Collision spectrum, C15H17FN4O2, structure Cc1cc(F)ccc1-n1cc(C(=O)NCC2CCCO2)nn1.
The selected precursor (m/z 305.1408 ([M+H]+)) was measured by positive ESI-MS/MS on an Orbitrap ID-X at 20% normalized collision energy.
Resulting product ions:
43.018, Intensität 4 C2H3O+ / 57.070, Intensität 3 C4H9+ / 67.054, Intensität 8 C5H7+ / 83.049, Intensität 6 C5H7O+ / 85.065, Intensität 14 C5H9O+ / 100.076, Intensität 7 C5H10NO+ / 102.091, Intensität 8 C5H12NO+ / 110.060, Intensität 2 C6H8NO+ / 128.070, Intensität 3 C6H10NO2+ / 150.071, Intensität 27 / 165.082, Intensität 3 / 176.051, Intensität 100 / 193.077, Intensität 4 / 249.140, Intensität 5 / 305.141, Intensität 11 C15H18FN4O2+
